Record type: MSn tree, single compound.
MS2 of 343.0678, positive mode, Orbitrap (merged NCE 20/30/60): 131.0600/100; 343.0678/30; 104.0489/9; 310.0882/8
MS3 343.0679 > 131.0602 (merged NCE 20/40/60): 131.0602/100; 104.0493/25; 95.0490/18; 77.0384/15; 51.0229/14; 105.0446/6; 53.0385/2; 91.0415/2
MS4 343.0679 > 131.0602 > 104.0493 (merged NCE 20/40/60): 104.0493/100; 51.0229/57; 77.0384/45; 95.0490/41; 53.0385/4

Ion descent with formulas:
C16H15N4OS2+ -(C8H8N2OS2)-> C8H7N2+ -(CHN)-> C7H6N+
ADDUCT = [M+H]+
FORMULA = C16H14N4OS2
SMILES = Cc1cc2c(=O)n(C)c(SCc3nc4ccccc4[nH]3)nc2s1
